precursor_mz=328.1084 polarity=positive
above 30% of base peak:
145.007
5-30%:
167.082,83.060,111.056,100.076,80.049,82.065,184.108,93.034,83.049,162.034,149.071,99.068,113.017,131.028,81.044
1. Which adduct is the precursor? [M+H]+
2. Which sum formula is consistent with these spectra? C12H17N5O4S
3. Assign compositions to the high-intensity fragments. 167.082 C8H11N2O2+; 145.007 C4H5N2O2S+; 111.056 C5H7N2O+; 100.076 C5H10NO+; 83.060 C4H7N2+
4. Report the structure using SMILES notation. Cc1noc(C2CCC(CNS(=O)(=O)c3cnc(C)[nH]3)O2)n1
5. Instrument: Bruker timsTOF Pro 2
6. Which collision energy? 40 eV
7. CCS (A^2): 167.8
